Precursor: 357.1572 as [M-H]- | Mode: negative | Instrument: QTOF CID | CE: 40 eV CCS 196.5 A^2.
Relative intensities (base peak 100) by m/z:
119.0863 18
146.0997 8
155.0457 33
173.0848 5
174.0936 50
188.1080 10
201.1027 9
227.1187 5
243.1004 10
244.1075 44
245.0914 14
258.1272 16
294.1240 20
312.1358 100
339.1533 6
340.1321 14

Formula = C18H22N4O4
Groups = amide; phenol; alcohol; benzene ring; pyrrolidine; pyrazole
Smiles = O=C(c1nn(-c2cccc(C(C)C)c2)cc1O)N1CCC(O)(C(N)=O)C1
Name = 3-hydroxy-1-{4-hydroxy-1-[3-(propan-2-yl)phenyl]-1H-pyrazole-3-carbonyl}pyrrolidine-3-carboxamide
